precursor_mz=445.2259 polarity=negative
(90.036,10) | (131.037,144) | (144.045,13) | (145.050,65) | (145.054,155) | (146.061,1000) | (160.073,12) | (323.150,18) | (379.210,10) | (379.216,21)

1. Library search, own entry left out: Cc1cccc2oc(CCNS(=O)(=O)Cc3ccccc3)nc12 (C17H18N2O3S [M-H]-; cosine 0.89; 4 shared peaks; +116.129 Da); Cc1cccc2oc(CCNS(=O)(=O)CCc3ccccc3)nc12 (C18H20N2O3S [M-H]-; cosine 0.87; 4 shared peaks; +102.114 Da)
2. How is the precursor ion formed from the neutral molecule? [M+HCOO]-
3. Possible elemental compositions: C22H29FN4O2 (+0.6 ppm), C17H38ClN2O4P (+4.8 ppm), C22H38ClO2P (-5.2 ppm); 70 CHNOPSFCl formulas within 10 ppm
4. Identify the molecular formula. C22H29FN4O2
5. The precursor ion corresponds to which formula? C23H30FN4O4-
6. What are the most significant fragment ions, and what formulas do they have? 146.061 C9H8NO-
7. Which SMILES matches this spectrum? CC(C(=O)NCC1CC(=O)N(C(C)(C)C)C1c1cnn(C)c1)c1ccccc1F
8. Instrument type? Bruker timsTOF Pro 2
9. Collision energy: 60 eV
10. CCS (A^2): 203.2
